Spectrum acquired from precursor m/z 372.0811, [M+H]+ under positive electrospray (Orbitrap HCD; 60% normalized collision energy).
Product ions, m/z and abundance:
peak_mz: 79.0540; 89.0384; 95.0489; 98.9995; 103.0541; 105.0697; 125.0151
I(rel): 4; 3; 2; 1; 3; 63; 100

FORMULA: C20H18ClNO2S
SMILES: CC(NC(=O)c1sccc1OCc1ccc(Cl)cc1)c1ccccc1
